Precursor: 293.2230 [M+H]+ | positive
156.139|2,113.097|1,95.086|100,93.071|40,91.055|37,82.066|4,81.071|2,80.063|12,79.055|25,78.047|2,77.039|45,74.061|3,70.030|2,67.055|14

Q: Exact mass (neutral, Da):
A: 292.2151
Q: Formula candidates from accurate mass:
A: C10H28N8S (-0.1 ppm), C14H29FN2O3 (-1.7 ppm), C17H28N2O2 (+2.2 ppm), C16H33ClO2 (-4.1 ppm); 8 CHNOPSFCl formulas within 10 ppm
Q: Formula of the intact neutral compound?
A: C17H28N2O2
Q: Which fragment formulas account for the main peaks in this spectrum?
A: 95.086 C7H11+, 93.071 C7H9+, 91.055 C7H7+, 82.066 C5H8N+, 80.063 C6H8+, 79.055 C6H7+, 77.039 C6H5+, 67.055 C5H7+
Q: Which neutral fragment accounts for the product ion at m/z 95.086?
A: C10H18N2O2
Q: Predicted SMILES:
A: O=C(NC(C1CC1)C1CC1)N1CCOC2(CCCCC2)C1
Q: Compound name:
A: N-(dicyclopropylmethyl)-1-oxa-4-azaspiro[5.5]undecane-4-carboxamide
Q: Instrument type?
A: Bruker timsTOF Pro 2
Q: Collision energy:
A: 60 eV
Q: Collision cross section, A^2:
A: 173.2
